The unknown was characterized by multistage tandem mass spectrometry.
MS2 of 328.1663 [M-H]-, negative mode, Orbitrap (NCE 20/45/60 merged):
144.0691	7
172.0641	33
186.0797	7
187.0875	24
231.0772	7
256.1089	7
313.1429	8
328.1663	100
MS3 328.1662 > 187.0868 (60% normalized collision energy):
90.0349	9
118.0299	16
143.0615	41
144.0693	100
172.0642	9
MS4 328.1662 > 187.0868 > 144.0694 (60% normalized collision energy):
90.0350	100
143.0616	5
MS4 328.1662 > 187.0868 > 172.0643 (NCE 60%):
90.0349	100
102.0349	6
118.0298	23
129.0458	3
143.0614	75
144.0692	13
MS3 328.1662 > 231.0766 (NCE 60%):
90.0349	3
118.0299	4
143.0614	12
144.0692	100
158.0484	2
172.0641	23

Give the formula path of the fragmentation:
C18H22N3O3- -(C7H11NO2)-> C11H11N2O- -(C2H3O)-> C9H8N2-
C18H22N3O3- -(C7H11NO2)-> C11H11N2O- -(CH3)-> C10H8N2O-
FORMULA	C18H23N3O3
NAME	4-[2-(3-methoxyphenyl)-5-methyl-1H-imidazole-4-carbonyl]-3,3-dimethylmorpholine
SMILES	COc1cccc(-c2nc(C(=O)N3CCOCC3(C)C)c(C)[nH]2)c1
